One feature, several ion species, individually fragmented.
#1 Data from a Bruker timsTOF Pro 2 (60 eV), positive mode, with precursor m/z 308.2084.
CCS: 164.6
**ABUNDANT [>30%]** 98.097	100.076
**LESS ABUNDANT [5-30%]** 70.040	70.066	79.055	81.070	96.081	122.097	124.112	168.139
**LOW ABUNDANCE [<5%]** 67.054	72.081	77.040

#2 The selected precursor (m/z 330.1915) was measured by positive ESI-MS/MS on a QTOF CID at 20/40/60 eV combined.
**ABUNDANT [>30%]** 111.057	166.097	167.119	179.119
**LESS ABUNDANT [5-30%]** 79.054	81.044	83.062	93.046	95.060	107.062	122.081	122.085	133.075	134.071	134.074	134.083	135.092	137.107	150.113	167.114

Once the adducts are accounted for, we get 307.2011 from 308.2084 as [M+H]+, 307.2023 from 330.1915 as [M+Na]+.
{"formula": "C15H25N5O2", "fragments": "from the [M+Na]+ precursor, 179.119 C10H15N2O+; 167.119 C9H15N2O+; 150.113 C7H15N2Na+; 122.085 C7H10N2+; 79.054 C6H7+", "smiles": "O=C(CCn1cncn1)N1CCC(CN2CCOCC2)CC1"}
